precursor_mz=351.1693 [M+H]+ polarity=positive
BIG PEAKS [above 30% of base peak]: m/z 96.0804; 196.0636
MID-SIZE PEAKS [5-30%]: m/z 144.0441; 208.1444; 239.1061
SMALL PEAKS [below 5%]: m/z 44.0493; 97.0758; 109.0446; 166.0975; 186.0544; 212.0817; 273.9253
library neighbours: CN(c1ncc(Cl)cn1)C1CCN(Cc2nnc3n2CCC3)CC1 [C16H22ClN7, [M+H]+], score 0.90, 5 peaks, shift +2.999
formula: C16H23ClN6O
fragments: 239.1061 C11H16ClN4+, 208.1444 C11H18N3O+, 196.0636 C9H11ClN3+, 96.0804 C6H10N+, 44.0493 C2H6N+
rdbe: 8
groups: tertiary amine; piperidine; pyrimidine; aryl chloride
smiles: CC(C)c1noc(CN2CCC(N(C)c3ncc(Cl)cn3)CC2)n1
instrument: Orbitrap ID-X
collision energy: 30% (normalized)
